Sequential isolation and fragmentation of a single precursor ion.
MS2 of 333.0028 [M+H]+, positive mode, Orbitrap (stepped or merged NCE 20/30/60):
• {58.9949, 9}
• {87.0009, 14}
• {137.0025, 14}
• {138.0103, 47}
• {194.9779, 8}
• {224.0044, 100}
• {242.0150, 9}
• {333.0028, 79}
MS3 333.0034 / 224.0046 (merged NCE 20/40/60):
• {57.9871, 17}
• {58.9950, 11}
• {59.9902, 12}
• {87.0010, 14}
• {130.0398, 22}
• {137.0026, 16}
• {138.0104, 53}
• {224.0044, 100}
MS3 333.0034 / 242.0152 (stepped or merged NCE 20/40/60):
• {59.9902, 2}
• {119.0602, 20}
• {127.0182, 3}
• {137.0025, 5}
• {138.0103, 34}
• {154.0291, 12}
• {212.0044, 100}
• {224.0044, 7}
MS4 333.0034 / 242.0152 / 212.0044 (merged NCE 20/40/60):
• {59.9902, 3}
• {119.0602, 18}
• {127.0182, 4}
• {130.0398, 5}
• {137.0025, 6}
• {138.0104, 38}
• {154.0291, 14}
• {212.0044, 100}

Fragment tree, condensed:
C14H10ClN4S2+, minus C5H3NS gives C9H7ClN3S+
Suggest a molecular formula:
C14H9ClN4S2
SMILES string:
c1(-c2ccccc2Cl)nnc2n1N=C(c1cccs1)CS2
